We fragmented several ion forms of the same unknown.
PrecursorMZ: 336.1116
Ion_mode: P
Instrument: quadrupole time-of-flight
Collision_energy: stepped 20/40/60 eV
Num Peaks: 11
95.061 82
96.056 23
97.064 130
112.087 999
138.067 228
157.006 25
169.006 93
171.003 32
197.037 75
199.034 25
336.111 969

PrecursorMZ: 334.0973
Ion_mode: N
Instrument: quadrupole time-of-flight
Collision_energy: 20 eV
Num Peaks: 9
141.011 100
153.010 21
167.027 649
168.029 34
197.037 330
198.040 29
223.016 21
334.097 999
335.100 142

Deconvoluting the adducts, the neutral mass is 335.1043 from 336.1116 as [M+H]+; 335.1046 from 334.0973 as [M-H]-.
Question: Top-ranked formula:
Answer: C16H18ClN3O3
Question: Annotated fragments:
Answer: from the [M+H]+ precursor, 197.037 C10H10ClO2+, 169.006 C8H6ClO2+, 138.067 C6H8N3O+, 112.087 C5H10N3+, 95.061 C5H7N2+
Question: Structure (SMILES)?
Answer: Cc1cc(NC(=O)Cc2cc(Cl)c3c(c2)OCCCO3)n(C)n1
